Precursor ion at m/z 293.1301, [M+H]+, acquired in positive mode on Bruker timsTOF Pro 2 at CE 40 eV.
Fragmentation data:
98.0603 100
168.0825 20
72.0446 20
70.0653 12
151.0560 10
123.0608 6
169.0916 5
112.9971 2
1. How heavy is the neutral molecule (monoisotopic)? 292.1223
2. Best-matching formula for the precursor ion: C15H18FN2O3+
3. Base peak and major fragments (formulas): 168.0825 C9H11FNO+, 98.0603 C5H8NO+, 72.0446 C3H6NO+
4. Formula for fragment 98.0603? C5H8NO+
5. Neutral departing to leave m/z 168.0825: C6H7NO2
6. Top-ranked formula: C15H17FN2O3
7. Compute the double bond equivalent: 8
8. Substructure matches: amide; lactam; benzene ring; aryl fluoride
9. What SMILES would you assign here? O=C1CCCC(C(=O)N2CCOc3cccc(F)c3C2)N1
